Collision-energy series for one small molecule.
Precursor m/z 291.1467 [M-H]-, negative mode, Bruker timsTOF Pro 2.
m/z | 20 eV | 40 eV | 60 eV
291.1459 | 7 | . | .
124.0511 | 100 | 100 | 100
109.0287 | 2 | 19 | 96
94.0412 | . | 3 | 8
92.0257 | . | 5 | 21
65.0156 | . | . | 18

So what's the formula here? C14H20N4O3
Can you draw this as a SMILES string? COc1nccc(NC(=O)NC2CCOC(C3CC3)C2)n1
